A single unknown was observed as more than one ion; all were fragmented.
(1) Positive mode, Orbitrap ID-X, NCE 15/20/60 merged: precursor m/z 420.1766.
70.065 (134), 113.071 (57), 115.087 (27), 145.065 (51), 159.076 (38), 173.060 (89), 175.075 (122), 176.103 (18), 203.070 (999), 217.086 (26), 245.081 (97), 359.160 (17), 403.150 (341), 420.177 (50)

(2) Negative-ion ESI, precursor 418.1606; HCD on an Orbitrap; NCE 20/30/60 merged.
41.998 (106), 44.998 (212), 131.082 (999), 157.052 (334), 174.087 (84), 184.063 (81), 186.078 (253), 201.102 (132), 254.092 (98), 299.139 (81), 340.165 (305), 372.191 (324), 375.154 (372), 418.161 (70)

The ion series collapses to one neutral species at 419.1693 from 420.1766 as [M+H]+, 419.1679 from 418.1606 as [M-H]-.
Formula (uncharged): C20H25N3O7. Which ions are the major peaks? from the [M+H]+ precursor, 403.150 C20H23N2O7+, 245.081 C14H13O4+, 203.070 C12H11O3+, 175.075 C11H11O2+, 70.065 C4H8N+. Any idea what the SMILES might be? COc1cc2oc(=O)cc(C)c2cc1CCC(=O)NC(CCCNC(N)=O)C(=O)O. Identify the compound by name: EiM08-08815.
